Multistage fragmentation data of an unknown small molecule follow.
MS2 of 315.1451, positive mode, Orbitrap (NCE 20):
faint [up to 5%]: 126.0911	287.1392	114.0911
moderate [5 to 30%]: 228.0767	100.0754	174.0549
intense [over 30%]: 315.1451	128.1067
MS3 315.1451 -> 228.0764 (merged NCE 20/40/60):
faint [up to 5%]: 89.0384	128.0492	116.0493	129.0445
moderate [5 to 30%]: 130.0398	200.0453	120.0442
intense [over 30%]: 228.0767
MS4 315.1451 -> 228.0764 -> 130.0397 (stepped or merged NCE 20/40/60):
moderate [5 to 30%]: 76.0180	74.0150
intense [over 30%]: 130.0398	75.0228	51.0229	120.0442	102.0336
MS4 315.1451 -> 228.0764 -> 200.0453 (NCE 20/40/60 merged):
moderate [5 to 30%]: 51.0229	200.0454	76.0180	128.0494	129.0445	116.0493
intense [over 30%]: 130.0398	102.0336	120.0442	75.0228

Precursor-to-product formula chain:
C16H19N4O3+ -(C4H9NO)-> C12H10N3O2+ -(C2H4)-> C10H6N3O2+
Question: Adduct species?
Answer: [M+H]+
Question: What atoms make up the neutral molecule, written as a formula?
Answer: C16H18N4O3
Question: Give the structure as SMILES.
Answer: O=c1oc2ccccc2c2c1nnn2CCCN1CCOCC1
